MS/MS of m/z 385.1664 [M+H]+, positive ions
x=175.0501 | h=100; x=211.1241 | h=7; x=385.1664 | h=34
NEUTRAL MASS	384.1598
FORMULA	C20H21FN4O3
RDBE	12
SMILES	COc1cc(F)ccc1N1CCN(C(=O)c2ccc3[nH]c(=O)n(C)c3c2)CC1
INSTRUMENT	Orbitrap ID-X
COLLISION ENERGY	NCE 15%
